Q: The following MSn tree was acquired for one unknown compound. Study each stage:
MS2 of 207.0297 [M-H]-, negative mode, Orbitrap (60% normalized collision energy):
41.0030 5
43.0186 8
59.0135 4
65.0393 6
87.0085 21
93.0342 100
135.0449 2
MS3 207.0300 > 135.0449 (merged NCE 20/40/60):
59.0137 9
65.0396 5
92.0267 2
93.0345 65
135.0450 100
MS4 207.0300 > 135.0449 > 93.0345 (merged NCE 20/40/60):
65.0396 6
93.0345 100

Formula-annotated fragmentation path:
C10H7O5- -(C2O3)-> C8H7O2- -(C2H2O)-> C6H5O-
What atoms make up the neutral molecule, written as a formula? C10H8O5. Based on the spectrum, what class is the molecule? Phenoxyacetic acid derivatives. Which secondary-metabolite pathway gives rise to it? Shikimates and Phenylpropanoids / Phenolic acids (C6-C1) / Simple phenolic acids. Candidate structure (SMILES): C=C(Oc1cccc(C(=O)O)c1)C(=O)O. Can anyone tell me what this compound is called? 3-[(1-Carboxyvinyl)oxy]benzoic acid. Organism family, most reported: Streptomycetaceae.
